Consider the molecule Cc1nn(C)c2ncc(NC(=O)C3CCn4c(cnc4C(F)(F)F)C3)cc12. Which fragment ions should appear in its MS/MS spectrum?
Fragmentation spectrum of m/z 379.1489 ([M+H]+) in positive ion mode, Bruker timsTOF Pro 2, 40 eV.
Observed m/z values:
[379.149] 27; [359.144] 6; [231.124] 2; [217.059] 7; [191.079] 3; [189.064] 100; [187.049] 3; [172.037] 9; [171.074] 5; [169.058] 33; [163.098] 24; [161.083] 17; [149.033] 12; [134.072] 3; [94.066] 9; [77.039] 3
